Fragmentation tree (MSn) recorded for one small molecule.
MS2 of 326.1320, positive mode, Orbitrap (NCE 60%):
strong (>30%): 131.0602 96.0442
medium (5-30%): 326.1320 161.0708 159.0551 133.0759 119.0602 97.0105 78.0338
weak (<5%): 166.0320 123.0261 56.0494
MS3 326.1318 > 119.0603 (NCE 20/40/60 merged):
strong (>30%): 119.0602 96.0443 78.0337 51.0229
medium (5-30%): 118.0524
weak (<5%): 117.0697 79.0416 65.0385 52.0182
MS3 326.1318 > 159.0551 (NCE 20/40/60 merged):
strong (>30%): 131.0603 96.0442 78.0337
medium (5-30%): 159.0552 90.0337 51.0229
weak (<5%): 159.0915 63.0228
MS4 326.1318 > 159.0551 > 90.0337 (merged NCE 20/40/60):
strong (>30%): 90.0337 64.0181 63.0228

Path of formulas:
C18H20N3OS+ -(C11H13NOS)-> C7H7N2+
C18H20N3OS+ -(C9H13NS)-> C9H7N2O+ -(C3H3NO)-> C6H4N+
{"adduct": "[M+H]+", "formula": "C18H19N3OS", "smiles": "Cc1nc2ccccn2c1C(=O)N1CCC(c2cccs2)CC1"}
